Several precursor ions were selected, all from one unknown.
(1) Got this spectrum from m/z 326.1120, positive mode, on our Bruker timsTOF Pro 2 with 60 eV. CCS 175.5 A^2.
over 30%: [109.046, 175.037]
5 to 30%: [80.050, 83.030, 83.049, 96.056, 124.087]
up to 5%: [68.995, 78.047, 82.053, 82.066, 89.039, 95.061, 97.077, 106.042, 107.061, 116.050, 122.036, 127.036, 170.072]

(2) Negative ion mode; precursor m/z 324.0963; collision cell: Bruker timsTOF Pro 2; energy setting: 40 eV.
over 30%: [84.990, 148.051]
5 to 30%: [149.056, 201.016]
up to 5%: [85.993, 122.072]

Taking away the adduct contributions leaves 325.1047 from 326.1120 as [M+H]+; 325.1036 from 324.0963 as [M-H]-.
Which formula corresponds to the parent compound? C15H14F3N3O2. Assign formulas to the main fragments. from the [M+H]+ precursor, 175.037 C8H6F3O+, 124.087 C6H10N3+, 68.995 CF3+. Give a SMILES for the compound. O=C(Cc1cccc(OC(F)(F)F)c1)Nc1cc(C2CC2)n[nH]1.
